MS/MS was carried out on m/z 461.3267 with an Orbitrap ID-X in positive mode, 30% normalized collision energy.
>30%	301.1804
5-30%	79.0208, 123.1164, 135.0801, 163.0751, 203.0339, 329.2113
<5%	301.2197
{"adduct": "[M+H-H2O]+", "precursor_ion": "C28H45O5+", "formula": "C28H46O6", "class": "Bile acids, alcohols and derivatives", "smiles": "CC(C)C(C)CC(O)C(C)(O)C1CCC2(O)C3=CC(=O)C4CC(O)C(O)CC4(C)C3CCC12C", "reported_from": "Polyporus umbellatus"}
